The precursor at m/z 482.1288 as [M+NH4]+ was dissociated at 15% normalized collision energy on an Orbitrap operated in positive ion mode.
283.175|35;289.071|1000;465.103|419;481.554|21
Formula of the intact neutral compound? C21H20O12. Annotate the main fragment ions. 465.103 C21H21O12+, 289.071 C15H13O6+. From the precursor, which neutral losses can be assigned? H3N (ammonia from the adduct) to 465.103. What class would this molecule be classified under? Flavonoids / Flavonoid glycosides. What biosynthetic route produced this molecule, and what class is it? Shikimates and Phenylpropanoids > Flavonoids. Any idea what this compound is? Eriodictyol 7-O-glucuronide. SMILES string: C(=O)(O)C1OC(Oc2cc(O)c3c(c2)OC(c2ccc(O)c(O)c2)CC3=O)C(O)C(O)C1O.
